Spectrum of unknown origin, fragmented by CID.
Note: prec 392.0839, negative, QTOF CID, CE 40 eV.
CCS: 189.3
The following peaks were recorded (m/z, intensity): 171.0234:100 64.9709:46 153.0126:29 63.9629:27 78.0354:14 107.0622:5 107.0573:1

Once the [M-H]- adduct is accounted for, M = 392.0839 + 1.0073 = 393.0912 Da.
Even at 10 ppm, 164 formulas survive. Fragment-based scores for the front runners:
C17H20N3O4PS -0.1 ppm, 100%
C18H20ClN3O3S -0.5 ppm, 100%
C11H19F4N5O2S2 -1.2 ppm, 100%
C16H16FN5O4S +1.2 ppm, 100%
Equally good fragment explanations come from C18H20ClN3O3S and C17H20N3O4PS. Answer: C18H20ClN3O3S, with -0.5 ppm error and RDBE 10.
MS2 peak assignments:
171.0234 C6H7N2O2S-, loss of C12H12ClNO
153.0126 C6H5N2OS-, loss of C12H14ClNO2
78.0354 C5H4N-, loss of C13H15ClN2O3S
64.9709 HO2S-, loss of C18H18ClN3O
63.9629 O2S-, loss of C18H19ClN3O
Identification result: 1-(3-chlorobenzoyl)-N-[(pyridin-3-yl)methyl]piperidine-3-sulfonamide (C18H20ClN3O3S) with SMILES O=C(c1cccc(Cl)c1)N1CCCC(S(=O)(=O)NCc2cccnc2)C1.
